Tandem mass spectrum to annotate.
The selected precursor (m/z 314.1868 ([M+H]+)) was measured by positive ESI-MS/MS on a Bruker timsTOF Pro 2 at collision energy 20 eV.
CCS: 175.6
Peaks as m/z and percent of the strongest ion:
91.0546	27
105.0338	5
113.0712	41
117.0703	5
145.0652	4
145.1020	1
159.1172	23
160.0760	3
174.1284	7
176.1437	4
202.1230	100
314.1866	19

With [M+H]+ as the ion type, we get M = 314.1868 - 1.0073 = 313.1795.
10 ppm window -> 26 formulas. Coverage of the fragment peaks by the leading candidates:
C9H25FN7O2P +1.2 ppm, 83%
C18H23N3O2 +1.6 ppm, 99%
C8H21F2N9O2 +2.9 ppm, 80%
C8H24FN9OS -4.3 ppm, 80%
C11H20FN9O +6.5 ppm, 96%
C18H23N3O2 was retained as the molecular formula: +1.6 ppm, RDBE 9, best fragment agreement.
So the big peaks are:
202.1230 C13H16NO+, loss of C5H8N2O
174.1284 C12H16N+, loss of C6H8N2O2
159.1172 C12H15+, loss of C6H9N3O2
113.0712 C5H9N2O+, loss of C13H15NO
91.0546 C7H7+, loss of C11H17N3O2; benzyl/tropylium
With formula C18H23N3O2, the structure that explains the spectrum is Cc1cc(CNC(=O)N2CC(C)(C)CC2c2ccccc2)no1.
